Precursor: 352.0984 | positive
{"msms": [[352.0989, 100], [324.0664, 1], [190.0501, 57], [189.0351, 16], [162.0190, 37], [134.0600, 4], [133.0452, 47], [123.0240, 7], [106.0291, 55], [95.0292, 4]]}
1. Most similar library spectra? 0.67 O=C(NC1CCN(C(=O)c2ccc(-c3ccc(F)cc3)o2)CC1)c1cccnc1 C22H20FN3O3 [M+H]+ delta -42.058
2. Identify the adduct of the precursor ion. [M+H-NH3]+
3. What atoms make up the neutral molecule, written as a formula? C20H17FN2O4
4. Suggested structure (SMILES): CCOc1ccc(NC(=O)c2ccc(-c3ccc(F)cc3)o2)c(C(N)=O)c1
5. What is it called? N-(2-carbamoyl-4-ethoxyphenyl)-5-(4-fluorophenyl)furan-2-carboxamide
6. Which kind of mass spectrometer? Bruker timsTOF Pro 2
7. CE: 20/40/60 eV combined
8. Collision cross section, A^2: 185.4
